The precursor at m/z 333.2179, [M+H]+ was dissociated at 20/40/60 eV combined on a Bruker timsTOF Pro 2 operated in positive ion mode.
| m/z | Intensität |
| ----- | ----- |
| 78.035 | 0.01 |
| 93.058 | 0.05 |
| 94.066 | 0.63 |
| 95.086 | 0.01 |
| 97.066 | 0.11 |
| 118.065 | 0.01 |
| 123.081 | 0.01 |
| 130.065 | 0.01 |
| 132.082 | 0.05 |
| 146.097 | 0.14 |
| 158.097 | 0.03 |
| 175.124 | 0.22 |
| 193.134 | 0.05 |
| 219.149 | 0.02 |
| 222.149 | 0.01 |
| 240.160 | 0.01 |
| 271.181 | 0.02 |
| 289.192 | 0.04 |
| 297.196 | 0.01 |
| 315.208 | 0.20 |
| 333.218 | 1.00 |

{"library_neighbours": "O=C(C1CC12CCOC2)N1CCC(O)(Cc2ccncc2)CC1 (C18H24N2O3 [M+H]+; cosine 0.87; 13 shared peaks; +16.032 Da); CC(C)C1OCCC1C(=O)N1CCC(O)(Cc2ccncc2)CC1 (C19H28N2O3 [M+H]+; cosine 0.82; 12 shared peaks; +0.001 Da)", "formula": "C19H28N2O3", "neutral_losses": "H2O (water) to 315.208", "smiles": "CC1OC(C)C(C(=O)N2CCC(O)(Cc3ccncc3)CC2)C1C"}
